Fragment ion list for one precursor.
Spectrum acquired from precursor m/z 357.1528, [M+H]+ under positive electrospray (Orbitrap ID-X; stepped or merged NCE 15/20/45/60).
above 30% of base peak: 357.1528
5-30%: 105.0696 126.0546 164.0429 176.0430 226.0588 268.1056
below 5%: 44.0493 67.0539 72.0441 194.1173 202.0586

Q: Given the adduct [M+H]+, what is the neutral mass? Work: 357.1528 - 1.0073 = 356.1455 Da.
38 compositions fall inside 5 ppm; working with C16H19F3N4O2 (-1.4 ppm; RDBE 8).
Reading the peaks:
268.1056 C13H13F3N3+, loss of C3H7NO2
226.0588 C10H7F3N3+, loss of C6H13NO2
202.0586 C8H7F3N3+, loss of C8H13NO2
194.1173 C11H16NO2+, loss of C5H4F3N3
176.0430 C6H5F3N3+, loss of C10H15NO2
164.0429 C5H5F3N3+, loss of C11H15NO2
126.0546 C6H8NO2+, loss of C10H12F3N3
105.0696 C8H9+, loss of C8H11F3N4O2
44.0493 C2H6N+, loss of C14H14F3N3O2
Annotation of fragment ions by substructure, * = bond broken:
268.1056 *CC1(*)CC2CCC(C1)N2c1nccc(C(F)(F)F)n1
194.1173 *C1CCC(*)CC2(C1)CN(C)C(=O)CO2
164.0429 *N(*)c1nccc(C(F)(F)F)n1
Answer: C16H19F3N4O2, CN1CC2(CC3CCC(C2)N3c2nccc(C(F)(F)F)n2)OCC1=O
